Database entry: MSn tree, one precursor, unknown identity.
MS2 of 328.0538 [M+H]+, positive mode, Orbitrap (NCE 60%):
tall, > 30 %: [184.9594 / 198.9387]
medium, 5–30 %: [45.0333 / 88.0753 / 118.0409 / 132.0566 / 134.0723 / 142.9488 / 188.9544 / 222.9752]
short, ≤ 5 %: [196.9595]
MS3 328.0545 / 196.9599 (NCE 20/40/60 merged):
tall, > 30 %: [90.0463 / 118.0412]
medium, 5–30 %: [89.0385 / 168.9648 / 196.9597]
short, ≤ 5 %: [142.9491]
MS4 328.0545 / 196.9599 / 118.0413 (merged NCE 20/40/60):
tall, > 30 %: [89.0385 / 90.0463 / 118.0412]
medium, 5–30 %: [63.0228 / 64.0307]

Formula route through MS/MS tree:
C14H19BrNO3+, minus C6H13NO2 gives C8H6BrO+
Formula	C14H18BrNO3
Smiles	CCCOc1ccc(Br)cc1C(=O)N1CCOCC1
Name	(5-bromo-2-propoxyphenyl)(morpholin-4-yl)methanone
